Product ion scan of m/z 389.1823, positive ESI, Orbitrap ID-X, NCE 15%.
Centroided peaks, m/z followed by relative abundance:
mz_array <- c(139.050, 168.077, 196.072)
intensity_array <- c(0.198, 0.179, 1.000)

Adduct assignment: [M+H]+. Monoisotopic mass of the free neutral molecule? 388.1747. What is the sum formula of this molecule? C19H24N4O5. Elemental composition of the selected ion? C19H25N4O5+. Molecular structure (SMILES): N(CC(=O)Nc1ccc(C(=O)OCCCC)cc1)C(=O)c1cn(C)nc1OC.
